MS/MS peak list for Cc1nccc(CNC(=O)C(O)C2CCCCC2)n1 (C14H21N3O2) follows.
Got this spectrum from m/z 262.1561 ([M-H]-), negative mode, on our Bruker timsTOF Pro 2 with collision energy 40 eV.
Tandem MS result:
masses = [93.046, 95.061, 107.062, 122.073, 111.082, 109.066]
heights = [1.000, 0.483, 0.441, 0.245, 0.164, 0.053]
CCS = 168.3
